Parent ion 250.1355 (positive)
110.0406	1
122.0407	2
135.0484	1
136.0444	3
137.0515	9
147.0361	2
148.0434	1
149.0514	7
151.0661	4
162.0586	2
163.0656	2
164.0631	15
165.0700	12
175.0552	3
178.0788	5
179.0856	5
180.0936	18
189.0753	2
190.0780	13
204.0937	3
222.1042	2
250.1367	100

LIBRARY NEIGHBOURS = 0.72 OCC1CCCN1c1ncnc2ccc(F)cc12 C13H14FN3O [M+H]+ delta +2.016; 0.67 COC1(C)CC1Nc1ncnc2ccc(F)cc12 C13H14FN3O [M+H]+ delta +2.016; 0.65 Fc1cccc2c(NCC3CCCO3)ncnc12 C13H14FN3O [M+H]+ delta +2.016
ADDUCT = [M+H]+
CANDIDATE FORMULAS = C15H20ClN (-0.8 ppm), C13H16FN3O (+1.9 ppm), C10H17F2N3O2 (-2.6 ppm), C13H19N3S (-7.0 ppm), C8H19N5O2S (+9.1 ppm); 10 CHNOPSFCl formulas within 10 ppm
FORMULA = C13H16FN3O
PRECURSOR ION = C13H17FN3O+
FRAGMENTS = 190.0780 C10H9FN3+; 180.0936 C9H11FN3+; 164.0631 C8H7FN3+
SMILES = CN(c1nc2ccc(F)cc2n1C)C1CCOC1
INSTRUMENT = Bruker timsTOF Pro 2
COLLISION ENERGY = stepped 20/40/60 eV
CCS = 153.3
